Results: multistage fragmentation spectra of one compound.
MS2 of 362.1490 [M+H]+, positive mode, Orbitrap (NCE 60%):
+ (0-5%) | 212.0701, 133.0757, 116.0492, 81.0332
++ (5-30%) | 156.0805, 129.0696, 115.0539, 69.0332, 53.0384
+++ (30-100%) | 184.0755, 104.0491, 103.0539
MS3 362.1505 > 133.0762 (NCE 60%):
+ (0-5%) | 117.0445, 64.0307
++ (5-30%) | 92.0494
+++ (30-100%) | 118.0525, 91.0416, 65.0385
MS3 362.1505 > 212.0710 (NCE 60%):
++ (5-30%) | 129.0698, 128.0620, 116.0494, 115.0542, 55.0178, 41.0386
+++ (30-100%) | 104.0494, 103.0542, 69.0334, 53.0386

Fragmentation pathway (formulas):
C21H20N3O3+ -(C13H11NO3)-> C8H9N2+
C21H20N3O3+ -(C8H10N2O)-> C13H10NO2+
- Identify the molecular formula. C21H19N3O3
- Structure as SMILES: CNC(=O)c1cccc(NC(=O)c2nc(-c3ccccc3)oc2C2CC2)c1
